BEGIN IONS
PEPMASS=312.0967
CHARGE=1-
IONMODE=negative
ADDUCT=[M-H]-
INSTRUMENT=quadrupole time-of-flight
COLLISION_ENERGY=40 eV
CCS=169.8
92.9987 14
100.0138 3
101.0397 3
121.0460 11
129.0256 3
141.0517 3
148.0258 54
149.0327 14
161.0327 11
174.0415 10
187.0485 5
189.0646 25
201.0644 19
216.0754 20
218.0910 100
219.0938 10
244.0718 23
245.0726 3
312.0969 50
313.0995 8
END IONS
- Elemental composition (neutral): C14H14F3N3O2
- Tentative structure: O=C(c1ccco1)N1CCCC(c2cc(C(F)(F)F)[nH]n2)C1
